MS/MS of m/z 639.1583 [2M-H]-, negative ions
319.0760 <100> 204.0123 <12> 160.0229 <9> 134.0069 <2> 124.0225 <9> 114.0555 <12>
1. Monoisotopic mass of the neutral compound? 320.0831
2. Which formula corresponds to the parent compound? C15H16N2O4S
3. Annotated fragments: 319.0760 C15H15N2O4S-; 204.0123 C10H6NO2S-; 114.0555 C5H8NO2-
4. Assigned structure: O=C(O)C1CCN(C(=O)CC2Sc3ccccc3NC2=O)C1
5. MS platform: Bruker timsTOF Pro 2
6. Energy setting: stepped 20/40/60 eV
7. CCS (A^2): 234.7
